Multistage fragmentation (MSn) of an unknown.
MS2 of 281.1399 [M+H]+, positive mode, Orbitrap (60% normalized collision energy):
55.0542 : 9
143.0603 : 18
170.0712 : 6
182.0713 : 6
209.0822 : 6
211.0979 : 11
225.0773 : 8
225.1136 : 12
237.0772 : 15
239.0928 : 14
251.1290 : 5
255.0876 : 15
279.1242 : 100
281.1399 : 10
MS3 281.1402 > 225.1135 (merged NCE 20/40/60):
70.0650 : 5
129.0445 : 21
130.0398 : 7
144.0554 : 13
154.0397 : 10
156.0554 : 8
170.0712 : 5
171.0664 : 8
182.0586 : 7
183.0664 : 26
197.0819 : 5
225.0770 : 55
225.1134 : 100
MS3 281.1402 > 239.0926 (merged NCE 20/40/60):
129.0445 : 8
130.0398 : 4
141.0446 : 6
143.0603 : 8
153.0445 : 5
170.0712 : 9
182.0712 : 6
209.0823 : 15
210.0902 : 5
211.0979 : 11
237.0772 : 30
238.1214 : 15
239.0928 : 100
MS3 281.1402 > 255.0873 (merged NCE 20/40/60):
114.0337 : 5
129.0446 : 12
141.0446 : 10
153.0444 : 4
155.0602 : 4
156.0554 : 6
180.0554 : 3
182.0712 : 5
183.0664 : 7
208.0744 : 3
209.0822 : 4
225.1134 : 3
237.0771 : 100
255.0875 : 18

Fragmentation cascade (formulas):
C16H17N4O+ -(C3H4O)-> C13H13N4+
C16H17N4O+ -(C3H6)-> C13H11N4O+
- Determine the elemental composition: C16H16N4O
- Give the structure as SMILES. c1ccc2c(c1)c(N1CCCC1)nc1c(C=O)c(C)nn12
